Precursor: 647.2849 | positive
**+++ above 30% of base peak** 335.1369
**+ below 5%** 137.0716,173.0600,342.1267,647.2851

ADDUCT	[2M+Na]+
NEUTRAL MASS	312.1474
FORMULA	C18H20N2O3
FRAGMENTS	335.1369 C18H20N2NaO3+
RDBE	10
GROUPS	amide; imide; benzene ring
SMILES	O=C1NC(=O)c2c1cccc2C(=O)N(C1CCCCC1)C1CC1
INSTRUMENT	Bruker timsTOF Pro 2
COLLISION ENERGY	20/40/60 eV combined
CCS	251.2
